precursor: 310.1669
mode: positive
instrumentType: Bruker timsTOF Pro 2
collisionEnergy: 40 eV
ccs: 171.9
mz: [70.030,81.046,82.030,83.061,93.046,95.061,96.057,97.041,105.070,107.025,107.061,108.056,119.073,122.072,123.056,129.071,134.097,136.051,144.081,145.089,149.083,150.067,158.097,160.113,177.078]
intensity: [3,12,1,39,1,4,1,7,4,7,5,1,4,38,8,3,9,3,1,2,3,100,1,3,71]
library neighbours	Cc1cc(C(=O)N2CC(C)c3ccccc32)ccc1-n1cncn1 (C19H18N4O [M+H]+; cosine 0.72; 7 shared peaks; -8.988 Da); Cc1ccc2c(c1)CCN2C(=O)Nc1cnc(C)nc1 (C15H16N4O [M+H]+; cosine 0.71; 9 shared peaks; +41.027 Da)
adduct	[M+H]+
candidate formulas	C17H19N5O (+2.1 ppm), C16H24ClN3O (-3.8 ppm), C13H27NO5S (-4.4 ppm), C14H29ClNO2P (-9.1 ppm); 22 CHNOPSFCl formulas within 10 ppm
formula	C17H19N5O
fragments	177.078 C8H9N4O+; 134.097 C9H12N+; 119.073 C8H9N+; 105.070 C8H9+; 83.061 C4H7N2+
smiles	Cc1noc2ncnc(N3CCN(C)CC3c3ccccc3)c12
